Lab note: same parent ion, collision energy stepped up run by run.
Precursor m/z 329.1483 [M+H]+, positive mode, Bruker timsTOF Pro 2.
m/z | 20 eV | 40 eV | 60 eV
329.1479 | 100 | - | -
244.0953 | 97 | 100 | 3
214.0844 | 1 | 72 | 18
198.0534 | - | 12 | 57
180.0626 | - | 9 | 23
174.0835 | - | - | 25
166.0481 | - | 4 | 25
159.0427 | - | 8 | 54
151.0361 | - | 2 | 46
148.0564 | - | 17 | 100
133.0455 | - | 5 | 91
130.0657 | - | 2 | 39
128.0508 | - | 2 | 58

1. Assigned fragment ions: 244.0953 C12H13F3NO+, 214.0844 C11H11F3N+, 198.0534 C10H7F3N+, 159.0427 C8H6F3+
2. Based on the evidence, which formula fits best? C16H19F3N2O2
3. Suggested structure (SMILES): C=CCNC(=O)CN1CCOC(c2ccccc2C(F)(F)F)C1
